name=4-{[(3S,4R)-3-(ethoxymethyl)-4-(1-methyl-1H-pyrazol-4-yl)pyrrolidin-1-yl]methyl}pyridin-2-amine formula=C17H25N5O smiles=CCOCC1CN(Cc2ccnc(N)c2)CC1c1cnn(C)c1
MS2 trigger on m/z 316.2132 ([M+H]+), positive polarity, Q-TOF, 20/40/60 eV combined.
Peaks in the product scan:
316.2137 100 C17H26N5O+
95.0610 25 C5H7N2+
107.0609 21 C6H7N2+
136.0877 17 C7H10N3+
80.0504 16 C5H6N+
135.0924 7 C8H11N2+
222.1603 5 C12H20N3O+
78.0347 4 C5H4N+
270.1719 4 C15H20N5+
109.0766 4 C6H9N2+
121.0766 3 C7H9N2+
133.0767 3 C8H9N2+
Collision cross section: 179.5
